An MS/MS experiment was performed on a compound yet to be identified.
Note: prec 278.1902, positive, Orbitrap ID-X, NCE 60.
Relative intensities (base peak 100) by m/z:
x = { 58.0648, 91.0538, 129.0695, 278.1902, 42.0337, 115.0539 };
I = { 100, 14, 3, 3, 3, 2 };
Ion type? [M]+. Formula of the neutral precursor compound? C20H24N+. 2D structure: C[N+]1(C)CCC(=C(c2ccccc2)c2ccccc2)CC1. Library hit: Diphemanil.
